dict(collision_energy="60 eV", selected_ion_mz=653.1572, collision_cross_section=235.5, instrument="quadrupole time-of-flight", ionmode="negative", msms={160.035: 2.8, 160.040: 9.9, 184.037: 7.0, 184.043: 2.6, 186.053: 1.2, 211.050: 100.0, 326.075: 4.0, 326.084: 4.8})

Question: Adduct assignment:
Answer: [2M-H]-
Question: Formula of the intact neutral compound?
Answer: C14H12F3N3O3
Question: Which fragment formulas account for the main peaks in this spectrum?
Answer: 326.075 C14H11F3N3O3-
Question: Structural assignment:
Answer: CC(NC(=O)c1ccn(-c2cccc(C(F)(F)F)c2)n1)C(=O)O
